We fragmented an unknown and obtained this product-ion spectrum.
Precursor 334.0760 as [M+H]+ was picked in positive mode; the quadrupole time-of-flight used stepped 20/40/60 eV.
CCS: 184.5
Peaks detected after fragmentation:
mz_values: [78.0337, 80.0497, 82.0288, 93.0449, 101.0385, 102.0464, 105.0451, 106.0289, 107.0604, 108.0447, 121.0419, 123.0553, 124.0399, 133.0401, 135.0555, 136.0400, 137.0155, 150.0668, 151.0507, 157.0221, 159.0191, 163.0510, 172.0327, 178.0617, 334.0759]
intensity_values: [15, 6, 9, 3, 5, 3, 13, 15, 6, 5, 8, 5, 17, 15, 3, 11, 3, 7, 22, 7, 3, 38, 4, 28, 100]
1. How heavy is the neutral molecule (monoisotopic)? 333.0680
2. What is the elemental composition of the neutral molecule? C16H13ClFN3O2
3. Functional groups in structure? amide, benzene ring, pyridine, aryl fluoride, aryl chloride
4. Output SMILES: Cc1noc2ncc(C(=O)NC(C)c3ccc(F)c(Cl)c3)cc12
